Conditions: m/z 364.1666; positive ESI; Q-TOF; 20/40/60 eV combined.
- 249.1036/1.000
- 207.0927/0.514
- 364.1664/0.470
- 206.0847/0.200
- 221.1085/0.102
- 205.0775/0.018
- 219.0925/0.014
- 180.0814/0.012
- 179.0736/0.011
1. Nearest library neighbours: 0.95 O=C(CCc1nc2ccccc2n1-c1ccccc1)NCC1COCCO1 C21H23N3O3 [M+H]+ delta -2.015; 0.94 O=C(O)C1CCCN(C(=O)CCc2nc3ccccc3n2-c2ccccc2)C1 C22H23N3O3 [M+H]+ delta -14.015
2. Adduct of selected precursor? [M+H]+
3. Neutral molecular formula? C21H21N3O3
4. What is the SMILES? O=C(O)C1CCN(C(=O)CCc2nc3ccccc3n2-c2ccccc2)C1
